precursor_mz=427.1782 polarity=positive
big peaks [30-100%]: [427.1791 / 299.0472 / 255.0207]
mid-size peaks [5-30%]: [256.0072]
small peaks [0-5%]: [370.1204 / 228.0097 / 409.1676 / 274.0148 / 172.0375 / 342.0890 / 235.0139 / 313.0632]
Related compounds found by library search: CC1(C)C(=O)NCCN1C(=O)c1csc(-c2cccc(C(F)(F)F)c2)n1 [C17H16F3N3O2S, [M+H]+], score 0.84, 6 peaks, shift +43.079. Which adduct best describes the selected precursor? [M+H]+. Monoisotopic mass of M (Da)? 426.1701. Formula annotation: C20H25F3N4OS. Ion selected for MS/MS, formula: C20H26F3N4OS+. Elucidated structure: CN1CCN(CCNC(=O)c2csc(-c3cccc(C(F)(F)F)c3)n2)CC1(C)C. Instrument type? Bruker timsTOF Pro 2. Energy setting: 20/40/60 eV combined. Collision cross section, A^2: 206.7.
